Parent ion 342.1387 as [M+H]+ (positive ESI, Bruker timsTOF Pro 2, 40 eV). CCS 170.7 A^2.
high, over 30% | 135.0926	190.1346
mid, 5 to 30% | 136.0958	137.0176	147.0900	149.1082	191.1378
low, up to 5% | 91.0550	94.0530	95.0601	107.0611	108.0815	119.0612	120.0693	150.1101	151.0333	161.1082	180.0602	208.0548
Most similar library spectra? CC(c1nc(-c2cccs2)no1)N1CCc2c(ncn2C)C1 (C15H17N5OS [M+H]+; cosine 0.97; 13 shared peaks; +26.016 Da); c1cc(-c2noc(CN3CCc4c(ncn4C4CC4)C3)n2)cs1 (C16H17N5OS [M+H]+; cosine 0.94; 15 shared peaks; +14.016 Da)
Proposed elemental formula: C17H19N5OS
Structure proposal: CC(c1nc(-c2cccs2)no1)N1CCc2c(ncn2C2CC2)C1
